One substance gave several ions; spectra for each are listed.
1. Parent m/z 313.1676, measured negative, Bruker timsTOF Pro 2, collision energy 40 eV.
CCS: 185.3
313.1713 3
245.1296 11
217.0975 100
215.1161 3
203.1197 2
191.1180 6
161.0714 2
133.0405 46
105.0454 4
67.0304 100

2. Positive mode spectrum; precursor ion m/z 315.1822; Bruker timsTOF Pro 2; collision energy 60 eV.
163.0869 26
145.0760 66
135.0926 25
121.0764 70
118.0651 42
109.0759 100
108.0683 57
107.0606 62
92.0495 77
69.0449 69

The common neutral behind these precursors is 314.1749 from 313.1676 as [M-H]-; 314.1749 from 315.1822 as [M+H]+.
Which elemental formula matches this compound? C17H22N4O2. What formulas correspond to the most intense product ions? from the [M+H]+ precursor, 145.0760 C9H9N2+, 121.0764 C7H9N2+, 109.0759 C6H9N2+, 92.0495 C6H6N+, 69.0449 C3H5N2+. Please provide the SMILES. CC(C)CC(=O)Nc1ccc(NC(=O)CCn2cccn2)cc1.
